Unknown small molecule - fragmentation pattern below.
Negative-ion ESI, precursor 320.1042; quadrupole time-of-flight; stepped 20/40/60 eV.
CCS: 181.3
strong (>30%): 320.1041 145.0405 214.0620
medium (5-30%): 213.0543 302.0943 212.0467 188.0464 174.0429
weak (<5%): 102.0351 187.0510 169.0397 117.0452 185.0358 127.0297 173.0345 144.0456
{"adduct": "[M-H]-", "neutral_mass": "321.1113", "precursor_ion": "C18H14N3O3-", "formula": "C18H15N3O3", "groups": "amide; benzene ring", "smiles": "O=C(NC1COc2ccccc2C1)c1n[nH]c(=O)c2ccccc12"}
